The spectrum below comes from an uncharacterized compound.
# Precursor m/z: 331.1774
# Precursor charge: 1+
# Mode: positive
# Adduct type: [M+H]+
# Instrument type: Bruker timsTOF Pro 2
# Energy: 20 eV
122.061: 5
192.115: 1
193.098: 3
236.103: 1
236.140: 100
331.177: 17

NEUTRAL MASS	330.1692
FRAGMENTS	236.140 C12H18N3O2+; 122.061 C7H8NO+
FORMULA	C17H22N4O3
RDBE	9
SMILES	CC1Cc2c(C(=O)NCCn3ccccc3=O)nn(C)c2C(C)O1
